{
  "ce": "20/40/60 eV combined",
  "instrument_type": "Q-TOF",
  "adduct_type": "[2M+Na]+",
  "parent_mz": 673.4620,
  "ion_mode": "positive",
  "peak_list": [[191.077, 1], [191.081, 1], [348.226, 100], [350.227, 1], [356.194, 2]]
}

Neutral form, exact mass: 325.2365
Which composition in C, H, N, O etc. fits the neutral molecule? C17H31N3O3
Structural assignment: CC(=O)N1CCC(NC(=O)NCC2(C(C)CCO)CCC2)CC1
